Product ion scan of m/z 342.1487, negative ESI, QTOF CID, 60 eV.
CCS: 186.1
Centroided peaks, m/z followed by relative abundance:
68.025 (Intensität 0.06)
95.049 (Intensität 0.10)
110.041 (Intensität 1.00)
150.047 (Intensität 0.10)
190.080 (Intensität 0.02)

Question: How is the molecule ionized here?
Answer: [M-H]-
Question: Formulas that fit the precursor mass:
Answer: C16H18FN7O (+0.8 ppm), C18H22ClN5 (-1.2 ppm), C15H25ClF3NO2 (+9.9 ppm); 51 CHNOPSFCl formulas within 10 ppm
Question: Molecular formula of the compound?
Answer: C16H18FN7O
Question: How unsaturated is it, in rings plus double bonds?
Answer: 11
Question: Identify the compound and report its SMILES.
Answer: Cc1cc(NC(=O)NCCCn2ccnn2)nn1-c1cccc(F)c1
